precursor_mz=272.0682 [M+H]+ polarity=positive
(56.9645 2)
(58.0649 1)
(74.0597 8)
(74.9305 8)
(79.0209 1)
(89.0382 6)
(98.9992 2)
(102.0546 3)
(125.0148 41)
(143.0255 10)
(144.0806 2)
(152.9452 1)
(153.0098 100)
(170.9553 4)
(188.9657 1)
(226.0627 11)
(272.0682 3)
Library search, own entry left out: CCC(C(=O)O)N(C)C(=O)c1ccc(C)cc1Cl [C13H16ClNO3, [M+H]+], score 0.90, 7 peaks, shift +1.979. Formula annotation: C12H14ClNO4. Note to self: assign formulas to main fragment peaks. 226.0627 C11H13ClNO2+, 153.0098 C8H6ClO+, 125.0148 C7H6Cl+, 89.0382 C7H5+, 74.0597 C3H8NO+. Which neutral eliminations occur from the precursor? CH2O2 (formic acid (or H2O + CO)) to 226.0627. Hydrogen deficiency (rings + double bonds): 6. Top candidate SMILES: Cc1ccc(C(=O)NCC(C)(O)C(=O)O)cc1Cl. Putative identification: 3-[(3-chloro-4-methylphenyl)formamido]-2-hydroxy-2-methylpropanoic acid. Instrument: Orbitrap ID-X. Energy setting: stepped or merged NCE 20/30/60.
